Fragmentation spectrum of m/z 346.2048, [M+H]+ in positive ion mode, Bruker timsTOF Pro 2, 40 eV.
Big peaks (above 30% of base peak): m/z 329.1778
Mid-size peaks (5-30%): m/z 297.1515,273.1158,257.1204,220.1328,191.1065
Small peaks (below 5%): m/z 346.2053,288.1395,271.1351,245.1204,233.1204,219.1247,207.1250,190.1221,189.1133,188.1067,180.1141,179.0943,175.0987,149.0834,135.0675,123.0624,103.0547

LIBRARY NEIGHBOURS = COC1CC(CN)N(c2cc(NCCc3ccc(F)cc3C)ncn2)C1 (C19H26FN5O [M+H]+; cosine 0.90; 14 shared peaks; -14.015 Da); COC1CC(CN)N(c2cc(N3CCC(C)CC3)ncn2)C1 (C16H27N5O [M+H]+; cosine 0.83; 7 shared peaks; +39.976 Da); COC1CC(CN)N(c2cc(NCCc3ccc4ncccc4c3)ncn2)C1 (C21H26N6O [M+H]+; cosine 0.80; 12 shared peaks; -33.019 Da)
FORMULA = C18H24FN5O
NEUTRAL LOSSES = H3N (ammonia) to 329.1778
SMILES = c1ccc(CCNc2cc(N3CC(OC)CC3CN)ncn2)cc1F
NAME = 6-[(2S,4S)-2-(aminomethyl)-4-methoxypyrrolidin-1-yl]-N-[2-(3-fluorophenyl)ethyl]pyrimidin-4-amine
